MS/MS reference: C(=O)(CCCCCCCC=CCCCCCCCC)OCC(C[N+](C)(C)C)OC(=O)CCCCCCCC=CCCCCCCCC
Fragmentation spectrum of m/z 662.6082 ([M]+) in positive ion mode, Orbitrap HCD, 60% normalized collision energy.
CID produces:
95.0852/0.84 "C7H11+"
83.0854/0.64 "C6H11+"
81.0695/0.77 "C6H9+"
69.0695/0.97 "C5H9+"
67.0538/0.58 "C5H7+"
55.0540/1.00 "C4H7+"
